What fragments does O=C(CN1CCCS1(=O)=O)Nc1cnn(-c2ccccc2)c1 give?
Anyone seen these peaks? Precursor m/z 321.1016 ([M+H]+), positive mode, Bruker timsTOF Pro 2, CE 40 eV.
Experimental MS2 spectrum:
Strong [over 30%]:
134.0275 [C4H8NO2S+]
Medium [5 to 30%]:
172.0876 [C10H10N3+], 70.0658 [C4H8N+], 186.0667 [C10H8N3O+]
Weak [up to 5%]:
229.1087 [C12H13N4O+], 160.0881 [C9H10N3+], 188.0828 [C10H10N3O+]
CCS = 177.6
